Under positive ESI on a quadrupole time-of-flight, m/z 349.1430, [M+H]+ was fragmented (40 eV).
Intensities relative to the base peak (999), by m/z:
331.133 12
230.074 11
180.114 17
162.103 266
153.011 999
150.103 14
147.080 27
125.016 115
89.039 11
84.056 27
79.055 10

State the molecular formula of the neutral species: C17H21ClN4O2. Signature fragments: 125.016 = chlorobenzyl. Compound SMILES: Cc1cccc(C(=O)NCC2CC(c3nncn3C)CC2O)c1Cl.
